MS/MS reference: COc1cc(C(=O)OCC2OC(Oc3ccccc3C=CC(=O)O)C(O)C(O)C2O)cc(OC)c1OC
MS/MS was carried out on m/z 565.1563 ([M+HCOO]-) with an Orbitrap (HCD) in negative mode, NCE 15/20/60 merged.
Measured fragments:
m/z: 119.0501, 163.0400, 519.1498
Int.: 100, 99, 5
ann: C8H7O-, C9H7O3-, C25H27O12-
